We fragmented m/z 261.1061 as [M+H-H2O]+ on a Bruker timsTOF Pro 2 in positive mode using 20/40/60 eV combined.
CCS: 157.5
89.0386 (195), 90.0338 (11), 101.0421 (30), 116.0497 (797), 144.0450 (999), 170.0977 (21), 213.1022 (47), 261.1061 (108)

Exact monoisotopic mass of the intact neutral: 278.1089. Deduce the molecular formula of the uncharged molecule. C14H18N2O2S. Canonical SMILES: CSC(CO)C(C)NC(=O)c1cccc2cc[nH]c12.
